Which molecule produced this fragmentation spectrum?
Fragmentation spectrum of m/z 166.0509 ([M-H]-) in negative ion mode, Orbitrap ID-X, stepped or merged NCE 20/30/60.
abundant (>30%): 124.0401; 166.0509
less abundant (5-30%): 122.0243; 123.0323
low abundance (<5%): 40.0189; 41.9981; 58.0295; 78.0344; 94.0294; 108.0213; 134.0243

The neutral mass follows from [M-H]- as 166.0509 + 1.0073 = 167.0582 Da.
There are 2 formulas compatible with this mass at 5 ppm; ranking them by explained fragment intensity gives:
C8H9NO3 -0.4 ppm, 100%
C6H11F2NS +0.9 ppm, 2%
Under C8H9NO3, m/z 124.0401 reads as C6H6NO2-; under C6H11F2NS it has no valid formula.
We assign C8H9NO3, which fits the MS/MS peaks best (-0.4 ppm; RDBE = 5).
Fragment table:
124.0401 C6H6NO2-, loss of ketene (C2H2O)
123.0323 C6H5NO2-, loss of C2H3O
122.0243 C6H4NO2-, loss of C2H4O
Pretty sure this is 3-Hydroxyacetaminophen, C8H9NO3, SMILES CC(=O)Nc1ccc(O)c(O)c1.
